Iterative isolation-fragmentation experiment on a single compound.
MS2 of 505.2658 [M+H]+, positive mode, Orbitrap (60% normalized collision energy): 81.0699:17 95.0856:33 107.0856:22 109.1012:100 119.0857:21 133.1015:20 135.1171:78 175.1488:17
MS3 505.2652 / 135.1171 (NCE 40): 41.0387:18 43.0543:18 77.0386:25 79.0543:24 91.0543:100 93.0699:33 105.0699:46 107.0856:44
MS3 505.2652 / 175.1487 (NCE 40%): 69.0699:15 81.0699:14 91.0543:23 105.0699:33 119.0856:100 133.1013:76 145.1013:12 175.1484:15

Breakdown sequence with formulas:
C24H41O11+, minus C14H26O11 gives C10H15+
C24H41O11+, minus C11H22O11 gives C13H19+
Write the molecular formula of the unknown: C24H40O11. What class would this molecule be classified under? Fatty Acyls / Fatty acyl glycosides. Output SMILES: CC1=CC(=O)CC(C)(C)C1CCC(C)OC1OC(COC2OCC(O)C(O)C2O)C(O)C(O)C1O. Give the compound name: 2-Cyclohexen-1-one, 3,5,5-trimethyl-4-(3-((6-O-beta-D-xylopyranosyl-beta-D-glucopyranosyl)oxy)butyl)-. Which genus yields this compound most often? Salacia.
